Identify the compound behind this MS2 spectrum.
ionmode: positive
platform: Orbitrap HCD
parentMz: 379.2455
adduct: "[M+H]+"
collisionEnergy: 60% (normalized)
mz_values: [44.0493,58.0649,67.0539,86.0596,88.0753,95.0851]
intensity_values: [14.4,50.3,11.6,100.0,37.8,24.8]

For [M+H]+ the neutral molecule weighs 379.2455 - 1.0073 = 378.2382.
Mass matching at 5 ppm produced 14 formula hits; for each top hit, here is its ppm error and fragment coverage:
C18H30N6O3 +0.8 ppm, 100%
C18H38N2O2S2 +2.0 ppm, 100%
C15H31FN6O4 -2.3 ppm, 100%
C17H34N2O7 +4.3 ppm, 100%
No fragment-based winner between C18H30N6O3 and C17H34N2O7; C18H30N6O3 is assigned (+0.8 ppm, RDBE 7).
Consistent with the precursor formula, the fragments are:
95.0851 C7H11+, loss of C11H20N6O3
88.0753 C4H10NO+, loss of C14H21N5O2
86.0596 C4H8NO+, loss of C14H23N5O2
58.0649 C3H8N+, loss of C15H23N5O3
44.0493 C2H6N+, loss of C16H25N5O3
Annotation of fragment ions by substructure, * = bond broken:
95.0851 *CC1(*)CCCCC1
Record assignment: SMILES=CN(C)C(=O)Cn1cc(C(=O)NCC2(N3CCOCC3)CCCCC2)nn1; formula=C18H30N6O3
